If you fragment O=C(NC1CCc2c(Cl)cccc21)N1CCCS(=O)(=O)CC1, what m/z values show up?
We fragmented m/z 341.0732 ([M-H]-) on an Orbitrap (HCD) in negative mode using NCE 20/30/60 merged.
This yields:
peakList = {63.962: (64, "O2S-"), 64.970: (6, "HO2S-"), 90.986: (3, "C2H3O2S-"), 148.044: (100, "C5H10NO2S-")}
